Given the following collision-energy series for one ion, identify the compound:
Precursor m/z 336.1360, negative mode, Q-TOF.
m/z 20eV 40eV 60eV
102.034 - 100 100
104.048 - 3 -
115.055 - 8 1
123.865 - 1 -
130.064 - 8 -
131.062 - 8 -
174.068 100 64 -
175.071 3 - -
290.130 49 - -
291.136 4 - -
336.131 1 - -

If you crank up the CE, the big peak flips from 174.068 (C9H8N3O-) to 102.034 (C7H4N-).
Which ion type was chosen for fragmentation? [M+HCOO]-
Q: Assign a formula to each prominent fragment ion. 290.130 C18H16N3O-, 174.068 C9H8N3O-, 102.034 C7H4N-
Candidate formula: C18H17N3O
Suggested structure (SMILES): N#Cc1ccc(CNC(=O)NC2Cc3ccccc3C2)cc1
